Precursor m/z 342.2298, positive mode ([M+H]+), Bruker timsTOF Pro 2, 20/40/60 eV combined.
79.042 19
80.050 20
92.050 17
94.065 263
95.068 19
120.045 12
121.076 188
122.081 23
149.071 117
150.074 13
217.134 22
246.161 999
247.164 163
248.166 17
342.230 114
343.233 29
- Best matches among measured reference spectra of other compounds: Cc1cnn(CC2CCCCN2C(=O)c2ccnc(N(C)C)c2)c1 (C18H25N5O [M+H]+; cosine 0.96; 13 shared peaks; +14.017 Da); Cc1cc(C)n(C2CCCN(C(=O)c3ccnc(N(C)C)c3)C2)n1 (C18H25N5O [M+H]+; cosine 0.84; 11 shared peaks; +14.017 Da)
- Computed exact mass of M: 341.2216
- Which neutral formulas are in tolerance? C19H27N5O (+2.8 ppm), C15H33ClFN3O2 (-5.9 ppm), C14H27F4N5 (+6.6 ppm), C16H31N5OS (-7.1 ppm); 17 CHNOPSFCl formulas within 10 ppm
- Formula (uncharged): C19H27N5O
- For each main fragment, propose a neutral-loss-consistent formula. 246.161 C14H20N3O+, 149.071 C8H9N2O+, 121.076 C7H9N2+, 94.065 C6H8N+
- Structure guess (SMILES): Cc1cc(C)n(CC2CCCCN2C(=O)c2ccnc(N(C)C)c2)n1
